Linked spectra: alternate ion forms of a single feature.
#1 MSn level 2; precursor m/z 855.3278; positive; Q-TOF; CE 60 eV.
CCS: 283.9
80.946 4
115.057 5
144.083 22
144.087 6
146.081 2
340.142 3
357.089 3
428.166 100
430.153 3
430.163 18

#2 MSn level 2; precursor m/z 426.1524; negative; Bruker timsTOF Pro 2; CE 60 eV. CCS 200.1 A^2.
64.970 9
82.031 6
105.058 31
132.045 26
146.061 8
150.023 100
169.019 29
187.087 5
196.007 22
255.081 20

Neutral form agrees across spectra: 427.1603 from 855.3278 as [2M+H]+; 427.1597 from 426.1524 as [M-H]-.
formula: C19H29N3O4S2
fragments: from the [2M+H]+ precursor, 428.166 C19H30N3O4S2+; 144.083 C7H14NS+; 115.057 C6H11S+
smiles: Cc1ccc(NC(=O)CN2CCSCCC2C)cc1S(=O)(=O)N1CCOCC1
